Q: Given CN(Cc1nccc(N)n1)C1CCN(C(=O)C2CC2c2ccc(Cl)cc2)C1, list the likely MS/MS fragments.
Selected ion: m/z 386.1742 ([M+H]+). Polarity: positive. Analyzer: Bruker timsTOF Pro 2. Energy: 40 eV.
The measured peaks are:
strong (>30%): 139.099 144.058 179.027 248.085
medium (5-30%): 70.066 96.056 123.067 136.077 137.083 138.091 143.050 151.032 163.098 180.125 208.156 386.175
